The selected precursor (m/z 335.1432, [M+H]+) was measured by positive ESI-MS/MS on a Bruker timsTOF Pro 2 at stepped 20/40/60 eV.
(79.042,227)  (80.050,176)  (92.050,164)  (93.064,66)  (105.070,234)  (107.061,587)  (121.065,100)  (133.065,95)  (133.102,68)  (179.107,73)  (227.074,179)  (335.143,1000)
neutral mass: 334.1351
candidate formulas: C17H20ClFN4 (-0.4 ppm), C17H22N2O3S (+2.4 ppm), C10H16F6N6 (+5.6 ppm), C10H25ClFN4O3P (+6.7 ppm); 63 CHNOPSFCl formulas within 10 ppm
formula: C17H22N2O3S
smiles: COc1cc(C)c(C(C)C)cc1S(=O)(=O)NCc1cccnc1
